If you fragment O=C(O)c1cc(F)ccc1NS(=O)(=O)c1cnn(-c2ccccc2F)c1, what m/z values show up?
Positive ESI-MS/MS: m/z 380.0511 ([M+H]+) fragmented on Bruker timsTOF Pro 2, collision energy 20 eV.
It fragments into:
138.035   100% (C7H5FNO+) | 155.038   10% | 163.067   3% (C9H8FN2+) | 225.013   37% (C9H6FN2O2S+) | 227.010   3% | 298.079   5% | 362.041   17% (C16H10F2N3O3S+) | 380.052   10% (C16H12F2N3O4S+)
CCS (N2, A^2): 180.4
